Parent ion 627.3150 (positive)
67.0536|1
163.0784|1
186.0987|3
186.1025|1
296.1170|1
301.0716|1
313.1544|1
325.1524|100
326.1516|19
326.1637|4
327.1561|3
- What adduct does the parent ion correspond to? [2M+Na]+
- Give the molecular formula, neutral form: C17H22N2O3
- Which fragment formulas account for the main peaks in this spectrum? 325.1524 C17H22N2NaO3+
- Which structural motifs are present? amide; lactam; methoxy; benzene ring; pyrrolidine
- Canonical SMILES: COc1c(C)cc(C(=O)N2C3CCC2CC(=O)NC3)cc1C
- MS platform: Bruker timsTOF Pro 2
- Energy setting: 60 eV
- CCS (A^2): 247.6
